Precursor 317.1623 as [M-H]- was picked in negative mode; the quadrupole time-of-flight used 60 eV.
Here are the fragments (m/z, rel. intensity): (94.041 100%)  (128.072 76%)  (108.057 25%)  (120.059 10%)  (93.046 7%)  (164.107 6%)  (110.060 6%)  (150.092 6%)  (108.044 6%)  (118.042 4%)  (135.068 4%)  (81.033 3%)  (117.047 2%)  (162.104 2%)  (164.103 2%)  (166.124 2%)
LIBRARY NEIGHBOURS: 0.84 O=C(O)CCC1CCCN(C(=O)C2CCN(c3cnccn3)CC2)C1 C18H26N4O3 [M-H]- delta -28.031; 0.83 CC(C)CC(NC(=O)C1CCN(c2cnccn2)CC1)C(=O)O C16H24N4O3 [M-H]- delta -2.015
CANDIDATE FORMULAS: C16H22N4O3 (+1.2 ppm), C13H23FN4O4 (-2.4 ppm), C13H26ClF3N2O (+3.1 ppm), C11H22F4N4O2 (+5.3 ppm), C10H24F2N4O5 (-6.0 ppm); 24 CHNOPSFCl formulas within 10 ppm
FORMULA: C16H22N4O3
SMILES: n1ccnc(N2CCC(C(=O)N3CCCCC3C(=O)O)CC2)c1
